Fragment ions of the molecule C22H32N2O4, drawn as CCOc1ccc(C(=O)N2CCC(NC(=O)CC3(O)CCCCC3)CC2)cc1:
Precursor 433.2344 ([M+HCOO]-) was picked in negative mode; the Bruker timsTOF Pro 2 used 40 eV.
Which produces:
| m/z | rel. int. | ion |
|---|---|---|
| 289.156 | 100 | C16H21N2O3- |
| 164.071 | 52 | C9H10NO2- |
| 112.076 | 17 | C6H10NO- |
| 287.140 | 7 | C16H19N2O3- |
| 230.117 | 2 | C14H16NO2- |
CCS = 217.2
